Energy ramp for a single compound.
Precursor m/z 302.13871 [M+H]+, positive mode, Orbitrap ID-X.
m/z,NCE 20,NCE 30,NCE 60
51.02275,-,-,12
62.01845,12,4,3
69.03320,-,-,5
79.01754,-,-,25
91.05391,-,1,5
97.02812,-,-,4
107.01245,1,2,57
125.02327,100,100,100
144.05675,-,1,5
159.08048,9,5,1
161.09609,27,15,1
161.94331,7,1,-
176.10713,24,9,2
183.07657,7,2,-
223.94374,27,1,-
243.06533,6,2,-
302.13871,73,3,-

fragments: 176.10713 C11H14NO+, 161.09609 C11H13O+, 125.02327 C6H5O3+, 107.01245 C6H3O2+, 79.01754 C5H3O+, 51.02275 C4H3+
formula: C17H19NO4
smiles: COc1cccc(C2CCCN2Cc2cc(C(=O)O)co2)c1
